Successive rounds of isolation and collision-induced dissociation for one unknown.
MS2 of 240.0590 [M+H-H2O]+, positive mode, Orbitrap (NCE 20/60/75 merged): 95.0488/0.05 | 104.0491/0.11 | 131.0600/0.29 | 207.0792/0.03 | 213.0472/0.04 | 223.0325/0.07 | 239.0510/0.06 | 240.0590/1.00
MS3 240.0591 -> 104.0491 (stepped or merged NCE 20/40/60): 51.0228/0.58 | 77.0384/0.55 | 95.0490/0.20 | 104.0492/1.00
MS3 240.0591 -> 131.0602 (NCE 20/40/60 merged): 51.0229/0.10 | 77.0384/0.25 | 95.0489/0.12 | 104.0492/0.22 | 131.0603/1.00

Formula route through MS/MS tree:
C13H10N3S+ -(C5H3NS)-> C8H7N2+
- Neutral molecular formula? C13H11N3OS
- Connectivity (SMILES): c1csc(C(Cc2nc3ccccc3[nH]2)=NO)c1
- Compound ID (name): (1Z)-2-(1H-benzimidazol-2-yl)-1-thien-2-ylethanone oxime
